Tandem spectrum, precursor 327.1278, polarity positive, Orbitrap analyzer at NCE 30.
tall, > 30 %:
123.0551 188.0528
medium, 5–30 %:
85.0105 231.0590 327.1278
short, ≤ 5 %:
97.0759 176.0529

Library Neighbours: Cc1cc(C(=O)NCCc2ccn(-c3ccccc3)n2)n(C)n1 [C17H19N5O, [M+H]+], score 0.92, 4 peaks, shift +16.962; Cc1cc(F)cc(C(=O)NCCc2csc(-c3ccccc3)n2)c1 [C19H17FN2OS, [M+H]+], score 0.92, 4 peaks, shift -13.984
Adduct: [M+H]+
Neutral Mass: 326.1201
Formula: C17H18N4OS
Fragments: 231.0590 C12H11N2OS+, 188.0528 C11H10NS+, 123.0551 C6H7N2O+, 97.0759 C5H9N2+
Rdbe: 11
Smiles: Cc1cc(C(=O)NCCc2csc(-c3ccccc3)n2)n(C)n1
